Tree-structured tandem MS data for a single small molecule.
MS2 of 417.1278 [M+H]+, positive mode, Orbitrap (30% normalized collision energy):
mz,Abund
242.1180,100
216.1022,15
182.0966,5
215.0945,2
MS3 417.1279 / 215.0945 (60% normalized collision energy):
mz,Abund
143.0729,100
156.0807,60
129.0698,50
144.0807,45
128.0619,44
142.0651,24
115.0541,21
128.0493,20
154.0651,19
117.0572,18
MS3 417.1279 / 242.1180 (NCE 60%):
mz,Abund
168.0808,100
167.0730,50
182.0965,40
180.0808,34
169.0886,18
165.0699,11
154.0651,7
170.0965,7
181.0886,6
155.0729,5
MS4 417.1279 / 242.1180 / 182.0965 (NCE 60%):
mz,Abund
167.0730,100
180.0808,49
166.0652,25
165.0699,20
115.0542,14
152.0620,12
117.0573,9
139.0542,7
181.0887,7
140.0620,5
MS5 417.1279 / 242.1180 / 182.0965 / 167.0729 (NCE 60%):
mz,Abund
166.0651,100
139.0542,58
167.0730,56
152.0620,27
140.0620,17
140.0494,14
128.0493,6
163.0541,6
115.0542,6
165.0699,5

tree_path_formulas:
C21H22FN2O4S+, minus C8H9FNO2S gives C13H13NO2+
C21H22FN2O4S+, minus C6H6FNO2S gives C15H16NO2+, minus C2H4O2 gives C13H12N+, minus CH3 gives C12H9N+
Elemental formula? C21H21FN2O4S
Putative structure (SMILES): C1c2c(n(CCC(=O)O)c3ccccc23)CCC1NS(=O)(=O)c1ccc(F)cc1
Name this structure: Ramatroban
